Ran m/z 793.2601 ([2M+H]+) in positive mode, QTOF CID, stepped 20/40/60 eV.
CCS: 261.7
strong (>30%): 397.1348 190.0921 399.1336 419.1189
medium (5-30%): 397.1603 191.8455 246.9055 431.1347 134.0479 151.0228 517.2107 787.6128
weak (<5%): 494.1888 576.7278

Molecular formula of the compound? C19H25ClN2O3S
Detected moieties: sulfone, urea, benzene ring, aryl chloride
Structure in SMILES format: O=C(NC1CC(c2ccccc2Cl)C1)N1CCC2(CCC2)S(=O)(=O)CC1
